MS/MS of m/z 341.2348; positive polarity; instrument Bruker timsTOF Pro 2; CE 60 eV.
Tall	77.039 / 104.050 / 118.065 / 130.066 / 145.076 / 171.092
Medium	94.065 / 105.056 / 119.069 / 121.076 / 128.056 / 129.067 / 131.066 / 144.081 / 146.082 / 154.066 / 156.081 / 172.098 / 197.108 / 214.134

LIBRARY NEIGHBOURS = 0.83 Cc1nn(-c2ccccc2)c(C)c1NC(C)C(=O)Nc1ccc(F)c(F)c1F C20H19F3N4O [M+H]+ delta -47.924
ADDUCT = [M+H]+
NEUTRAL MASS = 340.2263
CANDIDATE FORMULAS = C17H29FN4O2 (+0.2 ppm), C20H28N4O (+3.6 ppm), C20H36S2 (+4.9 ppm); 19 CHNOPSFCl formulas within 10 ppm
FORMULA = C20H28N4O
FRAGMENTS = 172.098 C11H12N2+, 171.092 C11H11N2+, 121.076 C7H9N2+, 118.065 C8H8N+, 77.039 C6H5+
GROUPS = amide, benzene ring, pyrazole
SMILES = Cc1nn(-c2ccccc2)c(C)c1NC(C)C(=O)N1CCCCCC1
NAME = 1-(azepan-1-yl)-2-[(3,5-dimethyl-1-phenyl-1H-pyrazol-4-yl)amino]propan-1-one
